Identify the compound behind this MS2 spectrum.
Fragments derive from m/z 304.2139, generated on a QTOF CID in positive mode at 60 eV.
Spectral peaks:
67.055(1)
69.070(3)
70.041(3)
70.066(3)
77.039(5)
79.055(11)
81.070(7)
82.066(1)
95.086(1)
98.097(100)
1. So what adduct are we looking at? [M+H]+
2. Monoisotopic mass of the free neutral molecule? 303.2059
3. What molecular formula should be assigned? C16H25N5O
4. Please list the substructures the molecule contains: urea, piperidine
5. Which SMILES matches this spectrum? O=C(NCC1CC=CCC1)N1CCC(Cn2cncn2)CC1
